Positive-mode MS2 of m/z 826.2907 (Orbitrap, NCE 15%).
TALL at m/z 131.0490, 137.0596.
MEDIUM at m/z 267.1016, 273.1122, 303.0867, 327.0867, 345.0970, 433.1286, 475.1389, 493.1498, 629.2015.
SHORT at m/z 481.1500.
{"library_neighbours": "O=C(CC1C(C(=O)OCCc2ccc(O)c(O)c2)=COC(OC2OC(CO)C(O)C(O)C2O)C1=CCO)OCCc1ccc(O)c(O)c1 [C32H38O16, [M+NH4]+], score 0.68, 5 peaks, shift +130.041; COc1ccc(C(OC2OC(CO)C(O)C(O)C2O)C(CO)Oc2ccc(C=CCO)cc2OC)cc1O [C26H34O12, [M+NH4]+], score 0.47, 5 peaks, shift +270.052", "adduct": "[M+NH4]+", "neutral_mass": "808.2578", "formula": "C41H44O17", "fragments": "475.1389 C27H23O8+; 433.1286 C25H21O7+; 267.1016 C17H15O3+; 137.0596 C8H9O2+; 131.0490 C9H7O+", "class": "Lipids and lipid-like molecules > Prenol lipids > Terpene glycosides", "smiles": "O=C(C=Cc1ccccc1)OCC=C1C(OC2OC(CO)C(O)C(O)C2O)OC=C(C(=O)OCCc2ccc(O)c(O)c2)C1CC(=O)OCCc1ccc(O)c(O)c1"}
